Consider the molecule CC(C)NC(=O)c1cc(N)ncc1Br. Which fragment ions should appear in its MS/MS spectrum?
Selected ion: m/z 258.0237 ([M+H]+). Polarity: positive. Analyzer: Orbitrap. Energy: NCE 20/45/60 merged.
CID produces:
|m/z|intensità|assegnazione|
|:-:|:-:|:-:|
|67.0417|14|C4H5N+|
|76.0182|3|C5H2N+|
|94.0526|45|C5H6N2+|
|155.9445|12|C5H3BrN+|
|172.9712|44|C5H6BrN2+|
|173.9552|20||
|215.9770|23|C6H7BrN3O+|
|258.0239|100|C9H13BrN3O+|
